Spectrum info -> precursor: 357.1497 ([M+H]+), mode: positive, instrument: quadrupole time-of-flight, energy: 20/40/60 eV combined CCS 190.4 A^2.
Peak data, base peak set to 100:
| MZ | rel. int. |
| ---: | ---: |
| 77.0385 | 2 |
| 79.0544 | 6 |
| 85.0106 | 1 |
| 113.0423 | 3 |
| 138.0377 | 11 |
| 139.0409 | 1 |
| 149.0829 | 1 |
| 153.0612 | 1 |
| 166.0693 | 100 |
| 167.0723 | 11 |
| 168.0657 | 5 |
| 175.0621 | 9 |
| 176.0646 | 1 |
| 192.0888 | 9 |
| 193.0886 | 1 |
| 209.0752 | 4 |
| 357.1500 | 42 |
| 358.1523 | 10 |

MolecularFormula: C17H20N6OS. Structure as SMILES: Cc1cc(C)n2nc(C(=O)NCCc3nc4c(s3)CCCC4)nc2n1.
